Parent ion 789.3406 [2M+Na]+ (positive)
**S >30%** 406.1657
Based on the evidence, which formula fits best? C20H22FN5O2
What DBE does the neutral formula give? 12
Instrument: Bruker timsTOF Pro 2
Collision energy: 60 eV
CCS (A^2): 270.0
